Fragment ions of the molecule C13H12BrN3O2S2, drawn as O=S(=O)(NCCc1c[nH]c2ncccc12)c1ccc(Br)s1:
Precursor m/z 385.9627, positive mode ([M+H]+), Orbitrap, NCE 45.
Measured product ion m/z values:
Abundant (> 30 %): [145.0758 [C9H9N2+]]
Less abundant (5–30 %): [131.0603 [C8H7N2+]	132.0681 [C8H8N2+]	133.0759 [C8H9N2+]	160.0868 [C9H10N3+]	161.0947 [C9H11N3+]	385.9623 [C13H13BrN3O2S2+]]
Low abundance (≤ 5 %): [224.8675 [C4H2BrO2S2+]]
